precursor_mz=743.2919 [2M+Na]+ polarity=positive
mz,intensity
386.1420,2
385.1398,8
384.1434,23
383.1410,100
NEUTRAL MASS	360.1508
FORMULA	C19H24N2O3S
PRECURSOR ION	C38H48N4NaO6S2+
INSTRUMENT	Bruker timsTOF Pro 2
COLLISION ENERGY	40 eV
CCS	265.2
